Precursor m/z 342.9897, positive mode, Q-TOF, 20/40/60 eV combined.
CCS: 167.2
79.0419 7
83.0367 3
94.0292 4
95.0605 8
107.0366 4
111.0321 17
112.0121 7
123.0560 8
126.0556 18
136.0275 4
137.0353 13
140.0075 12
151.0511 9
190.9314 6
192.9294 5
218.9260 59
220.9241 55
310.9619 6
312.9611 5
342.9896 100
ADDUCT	[M+H]+
FORMULA	C13H9BrF2N2O2
FRAGMENTS	310.9619 C12H6BrF2N2O+; 218.9260 C7H2BrF2O+; 151.0511 C7H7N2O2+; 140.0075 C7H2F2O+; 137.0353 C6H5N2O2+; 112.0121 C6H2F2+; 95.0605 C5H7N2+; 79.0419 C5H5N+
NEUTRAL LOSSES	CH4O (methanol) to 310.9619
SMILES	COc1ccncc1NC(=O)c1c(F)cc(Br)cc1F
